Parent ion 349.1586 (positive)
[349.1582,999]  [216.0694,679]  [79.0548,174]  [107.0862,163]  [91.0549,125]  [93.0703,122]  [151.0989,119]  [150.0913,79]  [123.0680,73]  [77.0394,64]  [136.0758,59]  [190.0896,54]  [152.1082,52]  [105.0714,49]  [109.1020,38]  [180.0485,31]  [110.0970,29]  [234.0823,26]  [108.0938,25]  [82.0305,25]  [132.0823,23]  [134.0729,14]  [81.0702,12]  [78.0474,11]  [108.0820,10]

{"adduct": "[M+H]+", "neutral_mass": "348.1508", "formula": "C18H24N2O3S", "precursor_ion": "C18H25N2O3S+", "smiles": "C=C(CNC(=O)N1CCCC2(CCS(=O)(=O)C2)C1)c1ccccc1", "instrument": "Bruker timsTOF Pro 2", "collision_energy": "20/40/60 eV combined", "ccs": "172.5"}
